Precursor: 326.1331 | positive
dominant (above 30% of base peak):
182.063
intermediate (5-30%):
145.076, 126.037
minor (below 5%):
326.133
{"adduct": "[M+H]+", "formula": "C18H19N3OS", "precursor_ion": "C18H20N3OS+", "smiles": "O=C(Cc1cccs1)NCCCn1ccnc1-c1ccccc1", "instrument": "Orbitrap ID-X", "collision_energy": "30% (normalized)"}
